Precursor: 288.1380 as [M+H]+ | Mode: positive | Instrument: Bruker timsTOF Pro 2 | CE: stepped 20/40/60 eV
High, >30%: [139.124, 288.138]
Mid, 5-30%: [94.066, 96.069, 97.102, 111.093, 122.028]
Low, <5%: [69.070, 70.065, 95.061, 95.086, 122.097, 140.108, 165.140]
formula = C12H21N3O3S
smiles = CC(NS(C)(=O)=O)c1nc(C(C)(C)C2CCC2)no1
name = N-{1-[3-(2-cyclobutylpropan-2-yl)-1,2,4-oxadiazol-5-yl]ethyl}methanesulfonamide
